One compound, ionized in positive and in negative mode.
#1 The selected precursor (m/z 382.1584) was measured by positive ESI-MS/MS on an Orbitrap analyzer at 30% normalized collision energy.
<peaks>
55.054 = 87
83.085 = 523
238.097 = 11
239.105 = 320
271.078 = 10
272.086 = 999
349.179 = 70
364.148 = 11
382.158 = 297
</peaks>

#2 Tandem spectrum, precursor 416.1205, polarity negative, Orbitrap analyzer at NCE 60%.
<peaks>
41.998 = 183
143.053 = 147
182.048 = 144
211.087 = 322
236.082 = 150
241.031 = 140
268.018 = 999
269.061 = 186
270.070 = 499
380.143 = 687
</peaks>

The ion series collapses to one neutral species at 381.1511 from 382.1584 as [M+H]+, 381.1511 from 416.1205 as [M+Cl]-.
Q: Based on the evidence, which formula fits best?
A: C21H23N3O2S
Q: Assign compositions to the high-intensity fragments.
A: from the [M+H]+ precursor, 349.179 C21H23N3O2+, 272.086 C14H14N3OS+, 83.085 C6H11+, 55.054 C4H7+
Q: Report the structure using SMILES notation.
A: c1ccnc2c1C(=O)N(CC)c1ccc(NC(=O)C3CCCCC3)cc1S2
Q: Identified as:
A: N-(6-ETHYL-5-OXO-5,6-DIHYDROPYRIDO[2,3-B][1,5]BENZOTHIAZEPIN-9-YL)CYCLOHEXANECARBOXAMIDE
